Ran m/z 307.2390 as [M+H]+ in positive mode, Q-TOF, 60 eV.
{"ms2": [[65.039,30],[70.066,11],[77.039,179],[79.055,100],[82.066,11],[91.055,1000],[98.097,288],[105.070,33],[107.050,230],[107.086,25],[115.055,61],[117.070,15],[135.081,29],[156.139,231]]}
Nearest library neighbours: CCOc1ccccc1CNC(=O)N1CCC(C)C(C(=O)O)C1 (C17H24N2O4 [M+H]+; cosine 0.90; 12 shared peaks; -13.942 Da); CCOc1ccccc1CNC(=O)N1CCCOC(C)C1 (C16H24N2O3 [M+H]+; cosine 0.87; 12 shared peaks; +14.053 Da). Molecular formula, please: C18H30N2O2. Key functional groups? alcohol, secondary amine, tertiary amine, benzene ring, piperidine. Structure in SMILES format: CCOc1ccccc1CNCC1CCN(CC(C)O)CC1.
